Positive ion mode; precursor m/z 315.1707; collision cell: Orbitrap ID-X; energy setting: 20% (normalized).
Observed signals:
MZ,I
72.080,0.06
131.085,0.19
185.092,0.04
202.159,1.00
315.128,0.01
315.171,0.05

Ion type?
[M+H]+
Determine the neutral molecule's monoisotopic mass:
314.1630
Write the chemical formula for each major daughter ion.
202.159 C14H20N+; 185.092 C8H13N2O3+; 131.085 C10H11+; 72.080 C4H10N+
Which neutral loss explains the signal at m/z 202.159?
C4H3NO3
Formula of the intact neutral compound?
C18H22N2O3
Resolved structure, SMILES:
CCCN(Cc1nc(C(=O)O)co1)C1CCc2ccccc2C1
